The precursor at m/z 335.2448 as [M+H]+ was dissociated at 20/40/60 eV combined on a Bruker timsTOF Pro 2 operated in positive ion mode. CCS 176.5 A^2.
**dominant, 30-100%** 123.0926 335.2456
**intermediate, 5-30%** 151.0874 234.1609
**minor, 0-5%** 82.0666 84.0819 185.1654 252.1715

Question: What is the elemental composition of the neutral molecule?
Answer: C18H30N4O2
Question: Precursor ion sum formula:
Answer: C18H31N4O2+
Question: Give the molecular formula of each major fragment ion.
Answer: 234.1609 C13H20N3O+; 151.0874 C8H11N2O+; 123.0926 C7H11N2+
Question: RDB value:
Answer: 6
Question: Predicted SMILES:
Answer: C1CC(N2CCOC(C)C2)CCN1C(=O)Cc1c(C)nn(C)c1C
